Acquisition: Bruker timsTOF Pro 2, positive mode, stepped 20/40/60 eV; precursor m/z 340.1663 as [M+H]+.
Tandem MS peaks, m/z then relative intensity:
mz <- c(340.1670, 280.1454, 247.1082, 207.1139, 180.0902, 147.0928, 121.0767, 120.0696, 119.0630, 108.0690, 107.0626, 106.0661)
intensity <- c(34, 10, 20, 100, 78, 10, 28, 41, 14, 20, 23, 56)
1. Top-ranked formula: C19H21N3O3
2. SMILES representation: COCC(=O)Nc1ccc(NC2CCN(c3ccccc3)C2=O)cc1
